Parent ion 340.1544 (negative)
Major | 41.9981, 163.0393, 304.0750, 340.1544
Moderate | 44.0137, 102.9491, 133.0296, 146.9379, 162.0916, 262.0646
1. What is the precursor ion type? [M-H]-
2. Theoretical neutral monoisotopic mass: 341.1627
3. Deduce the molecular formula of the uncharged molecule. C20H23NO4
4. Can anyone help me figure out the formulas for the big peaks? 163.0393 C9H7O3-; 162.0916 C10H12NO-; 133.0296 C8H5O2-; 44.0137 CH2NO-; 41.9981 CNO-
5. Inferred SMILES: CCC(C(=O)NCCC(O)c1ccc2c(c1)OCO2)c1ccccc1
6. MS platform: Orbitrap ID-X
7. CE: merged NCE 20/30/60
